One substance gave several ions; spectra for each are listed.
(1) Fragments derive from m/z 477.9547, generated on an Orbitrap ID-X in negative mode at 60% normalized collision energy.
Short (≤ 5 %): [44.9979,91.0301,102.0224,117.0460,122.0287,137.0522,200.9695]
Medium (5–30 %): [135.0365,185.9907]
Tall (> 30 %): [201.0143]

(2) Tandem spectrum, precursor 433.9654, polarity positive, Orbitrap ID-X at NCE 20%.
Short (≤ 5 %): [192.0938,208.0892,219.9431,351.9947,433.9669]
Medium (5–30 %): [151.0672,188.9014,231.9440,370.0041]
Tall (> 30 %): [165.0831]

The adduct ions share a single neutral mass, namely 432.9565 from 477.9547 as [M+HCOO]-; 432.9581 from 433.9654 as [M+H]+.
formula: C14H13BrFN3O3S2
fragments: from the [M+H]+ precursor, 370.0041 C14H14BrFN3OS+, 165.0831 C9H10FN2+, 151.0672 C8H8FN2+
smiles: c1(F)ccc2c(c1)N(CCNC(=O)c1cc(Br)cs1)S(=O)(=O)N2C
